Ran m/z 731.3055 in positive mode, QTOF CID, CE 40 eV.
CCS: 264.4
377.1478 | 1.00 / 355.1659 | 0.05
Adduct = [2M+Na]+
Formula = C20H22N2O4
Fragments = 377.1478 C20H22N2NaO4+
